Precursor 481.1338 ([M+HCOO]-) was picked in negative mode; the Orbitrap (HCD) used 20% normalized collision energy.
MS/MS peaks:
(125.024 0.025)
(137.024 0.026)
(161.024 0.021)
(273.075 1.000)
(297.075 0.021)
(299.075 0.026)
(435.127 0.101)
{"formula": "C21H24O10", "fragments": "435.127 C21H23O10-, 273.075 C15H13O5-", "neutral_losses": "CH2O2 (formic acid from the adduct) to 435.127", "class": "Flavonoid glycosides", "smiles": "OCC1OC(Oc2cc(O)c3c(c2)OC(c2ccc(O)cc2)C(O)C3)C(O)C(O)C1O", "reported_from": "Wisteria floribunda"}
